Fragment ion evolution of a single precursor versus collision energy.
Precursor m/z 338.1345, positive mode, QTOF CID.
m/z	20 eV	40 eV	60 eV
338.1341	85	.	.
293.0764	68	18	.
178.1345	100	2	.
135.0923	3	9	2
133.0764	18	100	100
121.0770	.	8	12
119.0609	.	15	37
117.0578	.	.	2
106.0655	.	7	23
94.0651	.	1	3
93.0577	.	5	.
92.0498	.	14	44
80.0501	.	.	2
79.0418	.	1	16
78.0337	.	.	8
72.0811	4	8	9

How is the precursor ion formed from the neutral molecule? [M+H]+
Fragmentation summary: 293.0764 C14H14FN2O2S+; 133.0764 C8H9N2+; 119.0609 C7H7N2+; 106.0655 C7H8N+; 92.0498 C6H6N+; 79.0418 C5H5N+
What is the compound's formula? C16H20FN3O2S
Structure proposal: CN(C)CCN(Cc1ccccn1)S(=O)(=O)c1cccc(F)c1
